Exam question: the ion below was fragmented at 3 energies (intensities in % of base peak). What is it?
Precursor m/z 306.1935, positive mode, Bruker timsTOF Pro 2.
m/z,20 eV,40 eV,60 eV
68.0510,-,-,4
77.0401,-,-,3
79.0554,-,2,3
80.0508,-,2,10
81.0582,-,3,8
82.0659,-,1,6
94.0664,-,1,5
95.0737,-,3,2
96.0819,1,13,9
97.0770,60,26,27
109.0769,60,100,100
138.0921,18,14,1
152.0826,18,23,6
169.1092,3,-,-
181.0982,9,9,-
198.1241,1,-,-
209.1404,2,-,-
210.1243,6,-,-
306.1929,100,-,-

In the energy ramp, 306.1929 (C15H24N5O2+) starts as the base peak and 109.0769 (C6H9N2+) ends as it.
ADDUCT: [M+H]+
FRAGMENTS: 152.0826 C7H10N3O+; 138.0921 C8H12NO+; 109.0769 C6H9N2+; 97.0770 C5H9N2+; 96.0819 C6H10N+; 80.0508 C5H6N+
FORMULA: C15H23N5O2
SMILES: [nH]1nc(C)c(CNC(=O)NC(CC)c2c(C)noc2C)c1C
